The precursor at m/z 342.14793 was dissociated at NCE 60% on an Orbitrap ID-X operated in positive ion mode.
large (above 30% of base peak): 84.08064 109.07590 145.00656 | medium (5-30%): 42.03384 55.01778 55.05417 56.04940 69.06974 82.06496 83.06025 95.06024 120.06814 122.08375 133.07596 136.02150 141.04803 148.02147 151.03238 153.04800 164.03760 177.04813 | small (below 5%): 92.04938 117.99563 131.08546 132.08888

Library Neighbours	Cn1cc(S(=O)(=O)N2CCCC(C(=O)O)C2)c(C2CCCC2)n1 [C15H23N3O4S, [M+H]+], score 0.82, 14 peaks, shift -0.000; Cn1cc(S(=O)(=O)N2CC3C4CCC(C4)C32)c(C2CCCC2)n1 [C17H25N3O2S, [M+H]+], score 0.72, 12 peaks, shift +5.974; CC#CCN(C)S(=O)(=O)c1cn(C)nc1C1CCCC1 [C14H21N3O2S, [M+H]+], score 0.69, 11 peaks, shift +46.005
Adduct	[M+H]+
Formula	C15H23N3O4S
Smiles	Cn1cc(S(=O)(=O)N2CCCCC2C(=O)O)c(C2CCCC2)n1
